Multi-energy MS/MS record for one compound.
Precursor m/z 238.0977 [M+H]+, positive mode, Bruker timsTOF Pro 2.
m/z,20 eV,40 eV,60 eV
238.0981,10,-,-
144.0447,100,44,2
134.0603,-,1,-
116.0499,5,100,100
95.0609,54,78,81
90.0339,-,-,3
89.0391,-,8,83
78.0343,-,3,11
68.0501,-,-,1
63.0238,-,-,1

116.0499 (C8H6N+) becomes the base peak at high energy, while 144.0447 (C9H6NO+) holds that role at low energy.
Q: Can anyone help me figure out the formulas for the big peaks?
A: 144.0447 C9H6NO+; 116.0499 C8H6N+; 95.0609 C5H7N2+; 78.0343 C5H4N+
Q: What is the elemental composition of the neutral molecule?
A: C14H11N3O
Q: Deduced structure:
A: O=C(Nc1ccncc1)c1cccc2cc[nH]c12
